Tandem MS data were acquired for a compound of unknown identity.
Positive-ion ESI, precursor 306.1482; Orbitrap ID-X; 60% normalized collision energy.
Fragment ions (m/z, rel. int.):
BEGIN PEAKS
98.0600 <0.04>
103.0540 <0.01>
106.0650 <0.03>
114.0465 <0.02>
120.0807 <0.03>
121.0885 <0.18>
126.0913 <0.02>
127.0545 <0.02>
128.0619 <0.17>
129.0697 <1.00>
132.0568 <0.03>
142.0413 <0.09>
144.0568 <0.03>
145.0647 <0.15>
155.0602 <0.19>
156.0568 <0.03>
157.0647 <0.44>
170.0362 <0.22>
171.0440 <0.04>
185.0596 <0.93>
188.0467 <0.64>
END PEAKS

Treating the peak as [M+H]+ leaves a neutral of 306.1482 - 1.0073 = 305.1409 Da.
13 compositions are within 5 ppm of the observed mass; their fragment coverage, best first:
C20H19NO2 -2.1 ppm, 81%
C13H16FN7O +2.9 ppm, 58%
C10H17F2N7O2 -0.8 ppm, 53%
C13H16FN7O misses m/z 185.0596; C20H19NO2 gets it as C12H9O2+.
Result: C20H19NO2 explains the most MS/MS signal at -2.1 ppm, RDBE 12.
Fragment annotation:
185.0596 C12H9O2+, loss of C8H11N
170.0362 C11H6O2+, loss of C9H14N
157.0647 C11H9O+, loss of C9H11NO
145.0647 C10H9O+, loss of C10H11NO
129.0697 C10H9+, loss of C10H11NO2
128.0619 C10H8+, loss of C10H12NO2
121.0885 C8H11N+, loss of C12H9O2
Substructure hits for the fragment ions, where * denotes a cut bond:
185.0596 *C(=O)c1ccc2ccccc2c1OC
170.0362 *Oc1c(C(*)=O)ccc2ccccc12
157.0647 *c1ccc2ccccc2c1OC
145.0647 *Oc1c(*)ccc2ccccc12
Match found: C20H19NO2 / c1(C)cc(C)ccc1NC(=O)c1ccc2ccccc2c1OC
